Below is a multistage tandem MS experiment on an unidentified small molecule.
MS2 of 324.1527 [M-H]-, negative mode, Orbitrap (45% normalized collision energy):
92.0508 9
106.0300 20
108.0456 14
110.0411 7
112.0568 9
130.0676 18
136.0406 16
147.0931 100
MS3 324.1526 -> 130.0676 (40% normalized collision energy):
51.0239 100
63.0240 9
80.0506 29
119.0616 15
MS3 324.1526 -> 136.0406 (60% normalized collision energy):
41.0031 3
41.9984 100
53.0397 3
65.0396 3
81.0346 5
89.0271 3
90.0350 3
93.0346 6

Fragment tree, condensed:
C16H20F2N3O2- -(C10H11FN2O)-> C6H9FNO-
C16H20F2N3O2- -(C9H14F2N2)-> C7H6NO2-
What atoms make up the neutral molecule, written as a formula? C16H21F2N3O2. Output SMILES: O=C(Nc1cnc2c(c1)CCCC2)N1CCC(F)(F)C(CO)C1.
